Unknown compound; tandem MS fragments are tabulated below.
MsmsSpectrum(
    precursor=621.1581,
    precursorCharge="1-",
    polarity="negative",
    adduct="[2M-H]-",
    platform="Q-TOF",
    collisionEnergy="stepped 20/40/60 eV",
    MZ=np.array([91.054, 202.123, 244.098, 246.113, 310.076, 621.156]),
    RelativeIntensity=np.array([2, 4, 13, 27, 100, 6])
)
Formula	C14H17NO5S
Smiles	O=C(O)c1cccc(CCNC(=O)C2CCS(=O)(=O)C2)c1
